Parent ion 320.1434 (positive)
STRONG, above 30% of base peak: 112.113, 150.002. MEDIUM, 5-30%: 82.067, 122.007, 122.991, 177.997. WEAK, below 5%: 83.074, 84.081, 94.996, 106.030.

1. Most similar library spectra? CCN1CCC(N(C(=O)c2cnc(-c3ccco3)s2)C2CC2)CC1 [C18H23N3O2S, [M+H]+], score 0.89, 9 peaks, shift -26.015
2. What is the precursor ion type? [M+H]+
3. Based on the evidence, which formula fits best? C16H21N3O2S
4. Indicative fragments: 84.081 = tetrahydropyridinium (piperidine type)
5. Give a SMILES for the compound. CN1CCC(CN(C)C(=O)c2cnc(-c3ccco3)s2)CC1
6. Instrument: Bruker timsTOF Pro 2
7. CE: 60 eV
8. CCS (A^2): 175.7
